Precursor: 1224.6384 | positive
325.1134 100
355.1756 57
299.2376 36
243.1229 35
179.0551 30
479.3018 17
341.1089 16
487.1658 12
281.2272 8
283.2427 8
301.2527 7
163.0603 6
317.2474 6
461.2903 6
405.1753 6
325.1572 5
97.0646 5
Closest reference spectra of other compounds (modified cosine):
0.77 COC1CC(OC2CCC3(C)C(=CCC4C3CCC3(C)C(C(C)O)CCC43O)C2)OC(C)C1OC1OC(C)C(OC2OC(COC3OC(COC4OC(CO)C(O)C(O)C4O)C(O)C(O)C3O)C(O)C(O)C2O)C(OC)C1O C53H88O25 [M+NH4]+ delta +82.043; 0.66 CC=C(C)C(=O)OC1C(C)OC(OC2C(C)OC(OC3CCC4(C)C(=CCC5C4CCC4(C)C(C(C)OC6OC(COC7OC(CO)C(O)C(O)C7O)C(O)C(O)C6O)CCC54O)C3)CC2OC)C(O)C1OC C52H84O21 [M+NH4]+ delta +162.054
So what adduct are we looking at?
[M+NH4]+
What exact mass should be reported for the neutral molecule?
1206.6033
Identify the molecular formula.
C58H94O26
What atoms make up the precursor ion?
C58H98NO26+
Annotate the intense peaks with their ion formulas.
479.3018 C27H43O7+; 355.1756 C18H27O7+; 325.1134 C12H21O10+; 243.1229 C12H19O5+; 179.0551 C6H11O6+
Record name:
Hoodigoside L
Molecular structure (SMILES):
COC1CC(OC2CCC3(C)C(=CCC4C3CCC3(C)C(C(C)OC5OC(COC6OC(COC7OC(CO)C(O)C(O)C7O)C(O)C(O)C6O)C(O)C(O)C5O)CCC43O)C2)OC(C)C1OC1OC(C)C(OC(=O)C(C)=CC)C(OC)C1O
Occurs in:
Hoodia gordonii, Hoodia ruschii, Hoodia macrantha
Instrument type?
Orbitrap ID-X
Collision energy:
NCE 15%
